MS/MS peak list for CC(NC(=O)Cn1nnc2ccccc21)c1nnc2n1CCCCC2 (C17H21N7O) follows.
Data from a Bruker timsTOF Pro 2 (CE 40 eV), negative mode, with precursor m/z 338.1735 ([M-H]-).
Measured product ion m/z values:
77.040 / 100
95.061 / 3
104.051 / 14
118.041 / 62
136.087 / 17
205.108 / 5
